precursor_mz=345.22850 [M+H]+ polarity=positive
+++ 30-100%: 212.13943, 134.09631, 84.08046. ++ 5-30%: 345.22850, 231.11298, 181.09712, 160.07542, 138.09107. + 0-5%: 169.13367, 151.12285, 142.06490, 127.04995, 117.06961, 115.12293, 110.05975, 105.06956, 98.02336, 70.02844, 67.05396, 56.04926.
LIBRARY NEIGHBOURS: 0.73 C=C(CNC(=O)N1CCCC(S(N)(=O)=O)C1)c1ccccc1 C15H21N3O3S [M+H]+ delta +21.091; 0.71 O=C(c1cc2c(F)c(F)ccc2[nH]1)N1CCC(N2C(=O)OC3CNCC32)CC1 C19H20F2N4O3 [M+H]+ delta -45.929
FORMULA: C19H28N4O2
PRECURSOR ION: C19H29N4O2+
FRAGMENTS: 212.13943 C10H18N3O2+; 181.09712 C9H13N2O2+; 160.07542 C10H10NO+; 134.09631 C9H12N+; 84.08046 C5H10N+
DIAGNOSTIC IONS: 84.08046 = tetrahydropyridinium (piperidine type)
GROUPS: amide; secondary amine; urea; benzene ring; piperidine
SMILES: CNC1CCCN(C(=O)CCNC(=O)N2CCc3ccccc3C2)C1
INSTRUMENT: Orbitrap ID-X
COLLISION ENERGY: stepped or merged NCE 20/30/60
